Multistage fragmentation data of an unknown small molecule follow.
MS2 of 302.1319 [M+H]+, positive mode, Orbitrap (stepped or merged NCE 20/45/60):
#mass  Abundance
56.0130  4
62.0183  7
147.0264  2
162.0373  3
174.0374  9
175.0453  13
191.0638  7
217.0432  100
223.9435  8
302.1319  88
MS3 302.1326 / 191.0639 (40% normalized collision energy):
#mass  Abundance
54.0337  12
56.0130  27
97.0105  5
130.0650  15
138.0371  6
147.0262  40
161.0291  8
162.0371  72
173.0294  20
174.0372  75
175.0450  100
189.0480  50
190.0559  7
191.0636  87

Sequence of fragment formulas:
C16H20N3OS+, minus C6H9NO gives C10H11N2S+
{"formula": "C16H19N3OS", "smiles": "O=C(NCc1cncc(-c2cccs2)c1)NC1CCCC1"}
